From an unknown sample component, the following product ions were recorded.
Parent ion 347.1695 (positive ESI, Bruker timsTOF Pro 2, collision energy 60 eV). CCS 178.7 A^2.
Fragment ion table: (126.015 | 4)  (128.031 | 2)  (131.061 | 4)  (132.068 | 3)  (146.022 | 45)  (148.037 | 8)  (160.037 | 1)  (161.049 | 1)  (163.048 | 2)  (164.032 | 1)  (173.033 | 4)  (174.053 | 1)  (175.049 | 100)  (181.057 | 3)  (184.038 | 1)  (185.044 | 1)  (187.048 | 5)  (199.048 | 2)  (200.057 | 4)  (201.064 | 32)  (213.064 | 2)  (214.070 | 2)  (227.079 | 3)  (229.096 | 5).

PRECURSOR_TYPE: [M+H]+
Which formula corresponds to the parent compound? C15H21F3N4O2
What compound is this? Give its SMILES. CC(O)CNC(=O)NC1CCN(c2ccc(C(F)(F)F)cn2)CC1
Known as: 3-(2-hydroxypropyl)-1-{1-[5-(trifluoromethyl)pyridin-2-yl]piperidin-4-yl}urea
